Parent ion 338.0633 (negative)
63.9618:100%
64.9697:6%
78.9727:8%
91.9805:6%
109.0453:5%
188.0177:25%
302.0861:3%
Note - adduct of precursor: [M+Cl]-
Neutral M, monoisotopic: 303.0941
Anyone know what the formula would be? C13H18FNO4S
Top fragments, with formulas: 188.0177 C10H6NOS-; 91.9805 CH2NO2S-; 78.9727 HNO2S-; 64.9697 HO2S-; 63.9618 O2S-
Structure, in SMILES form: N(CC1(O)CCOCC1)S(=O)(=O)Cc1cccc(F)c1
Instrument: Orbitrap ID-X
Which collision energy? NCE 60
